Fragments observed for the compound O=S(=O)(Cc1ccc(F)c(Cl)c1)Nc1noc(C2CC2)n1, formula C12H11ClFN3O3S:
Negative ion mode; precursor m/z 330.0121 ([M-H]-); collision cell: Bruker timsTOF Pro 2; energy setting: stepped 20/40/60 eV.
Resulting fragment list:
  Ion m/z   rel_int Annotation
  123.044         6
  143.007        60  C7H5ClF-
  206.969       100 C7H5ClFO2S-
  246.975        13
  330.013        67 C12H10ClFN3O3S-
CCS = 172.2
